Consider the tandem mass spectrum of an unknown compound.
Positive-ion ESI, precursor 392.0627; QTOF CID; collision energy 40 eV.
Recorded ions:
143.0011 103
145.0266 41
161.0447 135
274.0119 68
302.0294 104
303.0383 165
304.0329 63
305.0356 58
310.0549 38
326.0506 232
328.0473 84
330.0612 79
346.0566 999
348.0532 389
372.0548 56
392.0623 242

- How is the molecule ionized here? [M+H]+
- What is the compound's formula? C15H13ClF3N3O4
- Anyone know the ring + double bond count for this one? 9
- Inferred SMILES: CC(O)(CNc1cnn(-c2cccc(C(F)(F)F)c2)c(=O)c1Cl)C(=O)O
